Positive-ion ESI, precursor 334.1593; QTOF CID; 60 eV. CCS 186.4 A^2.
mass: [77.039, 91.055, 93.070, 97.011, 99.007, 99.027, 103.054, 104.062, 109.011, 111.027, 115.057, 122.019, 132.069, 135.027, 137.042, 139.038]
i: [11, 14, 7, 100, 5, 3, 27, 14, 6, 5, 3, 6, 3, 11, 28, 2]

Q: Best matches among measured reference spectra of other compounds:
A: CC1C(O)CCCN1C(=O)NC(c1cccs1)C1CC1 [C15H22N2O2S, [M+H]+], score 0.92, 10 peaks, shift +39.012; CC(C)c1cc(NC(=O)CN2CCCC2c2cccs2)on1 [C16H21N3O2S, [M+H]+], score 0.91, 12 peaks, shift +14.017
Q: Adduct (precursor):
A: [M+H]+
Q: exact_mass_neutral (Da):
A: 333.1511
Q: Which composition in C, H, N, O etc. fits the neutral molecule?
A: C17H23N3O2S
Q: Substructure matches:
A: amide, tertiary amine, pyrrolidine, thiophene
Q: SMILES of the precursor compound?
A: CC(C)(C)c1cc(NC(=O)CN2CCCC2c2cccs2)on1
